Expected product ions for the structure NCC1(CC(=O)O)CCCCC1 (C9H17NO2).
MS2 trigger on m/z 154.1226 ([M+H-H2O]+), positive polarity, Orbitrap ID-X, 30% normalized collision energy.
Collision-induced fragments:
55.0176 999 C3H3O+
67.0539 309 C5H7+
69.0695 30 C5H9+
80.0492 25 C5H6N+
81.0696 50 C6H9+
83.0853 22 C6H11+
91.0539 221
93.0696 175 C7H9+
95.0852 308 C7H11+
109.1009 252 C8H13+
110.0962 116 C7H12N+
112.1119 31 C7H14N+
119.0853 268 C9H11+
126.1275 62 C8H16N+
136.1120 177 C9H14N+
137.0959 559 C9H13O+
154.1225 967 C9H16NO+
